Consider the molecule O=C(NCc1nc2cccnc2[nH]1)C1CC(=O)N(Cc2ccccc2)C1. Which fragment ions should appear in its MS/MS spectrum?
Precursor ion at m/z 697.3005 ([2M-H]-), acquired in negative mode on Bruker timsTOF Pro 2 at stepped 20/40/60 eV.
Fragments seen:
348.148: 1000
229.073: 63
217.099: 21
147.068: 146
